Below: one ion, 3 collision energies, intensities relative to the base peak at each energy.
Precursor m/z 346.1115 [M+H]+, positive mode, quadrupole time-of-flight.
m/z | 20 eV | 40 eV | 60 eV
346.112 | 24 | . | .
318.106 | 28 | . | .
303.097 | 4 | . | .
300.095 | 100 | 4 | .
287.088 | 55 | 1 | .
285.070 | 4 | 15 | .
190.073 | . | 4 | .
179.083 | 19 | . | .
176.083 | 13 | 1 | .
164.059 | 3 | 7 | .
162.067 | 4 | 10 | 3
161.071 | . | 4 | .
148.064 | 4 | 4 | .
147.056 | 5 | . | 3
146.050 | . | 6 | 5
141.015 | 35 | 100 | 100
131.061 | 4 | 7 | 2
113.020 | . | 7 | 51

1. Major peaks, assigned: 141.015 C7H3F2O+; 113.020 C6H3F2+
2. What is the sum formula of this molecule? C16H13F2N5O2
3. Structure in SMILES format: COc1ccc(NC(=O)c2c(F)cccc2F)cc1-n1nnnc1C
